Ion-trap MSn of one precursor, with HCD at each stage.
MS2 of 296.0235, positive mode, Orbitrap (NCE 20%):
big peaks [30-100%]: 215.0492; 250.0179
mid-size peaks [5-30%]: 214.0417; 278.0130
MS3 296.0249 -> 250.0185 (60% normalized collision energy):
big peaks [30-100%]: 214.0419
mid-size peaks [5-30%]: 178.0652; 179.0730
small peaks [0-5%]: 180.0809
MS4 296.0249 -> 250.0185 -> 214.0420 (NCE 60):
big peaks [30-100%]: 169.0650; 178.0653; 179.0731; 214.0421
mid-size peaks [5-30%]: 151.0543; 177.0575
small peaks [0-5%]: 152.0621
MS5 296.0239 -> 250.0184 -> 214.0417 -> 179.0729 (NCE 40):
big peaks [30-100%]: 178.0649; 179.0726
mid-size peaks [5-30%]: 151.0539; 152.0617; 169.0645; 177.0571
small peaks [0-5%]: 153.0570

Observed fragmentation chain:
C14H12Cl2NO2+ -(CH2O2)-> C13H10Cl2N+ -(ClH)-> C13H9ClN+ -(Cl)-> C13H9N+
What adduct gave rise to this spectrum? [M+H]+
What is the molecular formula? C14H11Cl2NO2
What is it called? diclofenac
Structure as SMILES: O=C(O)Cc1ccccc1Nc1c(Cl)cccc1Cl
